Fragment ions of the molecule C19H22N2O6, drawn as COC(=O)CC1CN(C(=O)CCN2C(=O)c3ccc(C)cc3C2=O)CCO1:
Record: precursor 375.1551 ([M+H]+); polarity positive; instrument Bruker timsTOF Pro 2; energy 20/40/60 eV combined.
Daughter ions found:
(91.054 | 3) C7H7+
(99.044 | 4) C5H7O2+
(119.049 | 3) C8H7O+
(147.045 | 8) C9H7O2+
(160.097 | 4) C7H14NO3+
(174.056 | 100) C10H8NO2+
(216.066 | 35) C12H10NO3+
(375.155 | 14) C19H23N2O6+
Collision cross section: 190.6
